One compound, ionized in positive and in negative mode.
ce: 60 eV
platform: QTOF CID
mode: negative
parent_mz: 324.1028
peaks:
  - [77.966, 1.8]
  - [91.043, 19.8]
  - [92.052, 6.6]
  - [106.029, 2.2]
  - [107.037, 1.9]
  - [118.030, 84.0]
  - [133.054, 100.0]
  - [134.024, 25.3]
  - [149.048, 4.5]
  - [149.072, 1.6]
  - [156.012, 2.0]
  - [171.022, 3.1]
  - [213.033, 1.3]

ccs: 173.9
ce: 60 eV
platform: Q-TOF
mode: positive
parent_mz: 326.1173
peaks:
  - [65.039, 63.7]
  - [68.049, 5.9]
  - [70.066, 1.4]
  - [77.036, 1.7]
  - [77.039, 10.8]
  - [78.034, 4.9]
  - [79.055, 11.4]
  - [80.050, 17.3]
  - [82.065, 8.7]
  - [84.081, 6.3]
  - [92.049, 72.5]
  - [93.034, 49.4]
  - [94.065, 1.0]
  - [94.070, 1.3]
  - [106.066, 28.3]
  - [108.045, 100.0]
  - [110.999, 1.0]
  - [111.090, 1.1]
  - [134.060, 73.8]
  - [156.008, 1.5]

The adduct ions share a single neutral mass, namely 325.1101 from 324.1028 as [M-H]-; 325.1100 from 326.1173 as [M+H]+.
Proposed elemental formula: C14H19N3O4S
Q: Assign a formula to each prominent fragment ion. from the [M-H]- precursor, 171.022 C6H7N2O2S-; 133.054 C8H7NO-; 118.030 C7H4NO-; 92.052 C6H6N-; 91.043 C6H5N-
Tentative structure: CC(=O)Nc1ccc(S(=O)(=O)N2CCC(C(N)=O)CC2)cc1
